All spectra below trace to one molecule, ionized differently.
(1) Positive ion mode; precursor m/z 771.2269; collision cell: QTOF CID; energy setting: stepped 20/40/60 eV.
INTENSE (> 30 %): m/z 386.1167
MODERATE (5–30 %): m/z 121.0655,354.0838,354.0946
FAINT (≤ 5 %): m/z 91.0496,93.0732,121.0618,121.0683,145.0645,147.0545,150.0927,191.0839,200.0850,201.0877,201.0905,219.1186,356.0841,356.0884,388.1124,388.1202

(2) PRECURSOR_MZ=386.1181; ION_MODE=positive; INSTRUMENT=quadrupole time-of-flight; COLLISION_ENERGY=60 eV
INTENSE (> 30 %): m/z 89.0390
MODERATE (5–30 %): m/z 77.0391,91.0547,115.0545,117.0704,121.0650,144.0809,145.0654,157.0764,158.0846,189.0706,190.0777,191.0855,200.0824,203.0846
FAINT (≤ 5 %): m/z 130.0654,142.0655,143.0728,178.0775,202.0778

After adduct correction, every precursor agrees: 385.1098 from 771.2269 as [2M+H]+; 385.1108 from 386.1181 as [M+H]+.
1. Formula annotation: C19H19N3O4S
2. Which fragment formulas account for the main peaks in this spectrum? from the [2M+H]+ precursor, 386.1167 C19H20N3O4S+; 121.0655 C8H9O+
3. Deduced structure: COCc1cccc(S(=O)(=O)Nc2nnc(-c3ccc4c(c3)CCC4)o2)c1
